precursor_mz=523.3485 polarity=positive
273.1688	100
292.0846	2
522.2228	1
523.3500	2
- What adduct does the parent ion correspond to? [2M+Na]+
- Determine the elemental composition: C13H22N4O
- MS2 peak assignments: 273.1688 C13H22N4NaO+
- MS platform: Bruker timsTOF Pro 2
- Energy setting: 20 eV
- Collision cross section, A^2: 238.0
